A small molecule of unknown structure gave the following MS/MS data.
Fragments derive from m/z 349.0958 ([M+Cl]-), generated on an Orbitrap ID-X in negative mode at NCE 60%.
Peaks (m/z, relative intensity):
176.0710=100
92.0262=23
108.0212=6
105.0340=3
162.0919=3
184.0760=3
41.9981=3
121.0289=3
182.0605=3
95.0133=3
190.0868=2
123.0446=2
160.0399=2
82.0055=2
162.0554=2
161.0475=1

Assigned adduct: [M+Cl]-. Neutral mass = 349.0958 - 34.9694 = 314.1264 Da.
5 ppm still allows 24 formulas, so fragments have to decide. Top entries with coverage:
C17H18N2O4 -0.8 ppm, 100%
C12H19ClN6O2 +1.9 ppm, 97%
C11H19N6O3P +2.5 ppm, 100%
C10H15FN8O3 +4.1 ppm, 100%
Result: C17H18N2O4 (-0.8 ppm, RDBE 10). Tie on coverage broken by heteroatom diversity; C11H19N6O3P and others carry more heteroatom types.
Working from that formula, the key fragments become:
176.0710 C10H10NO2-, loss of C7H8ClNO2
105.0340 C7H5O-, loss of C10H13ClN2O3
Fragmentation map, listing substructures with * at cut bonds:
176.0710 *Oc1cccc(C(=O)NC(*)(C)C)c1
Name: 2-methyl-2-({3-[(pyridin-3-yl)methoxy]phenyl}formamido)propanoic acid; Formula: C17H18N2O4; SMILES: c1ccc(COc2cccc(C(=O)NC(C)(C)C(=O)O)c2)cn1
